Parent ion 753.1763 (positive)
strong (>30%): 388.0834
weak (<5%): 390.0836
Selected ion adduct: [2M+Na]+. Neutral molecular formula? C17H19NO6S. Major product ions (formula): 388.0834 C17H19NNaO6S+. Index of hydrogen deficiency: 9. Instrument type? Bruker timsTOF Pro 2. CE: 20/40/60 eV combined. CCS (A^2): 256.0.
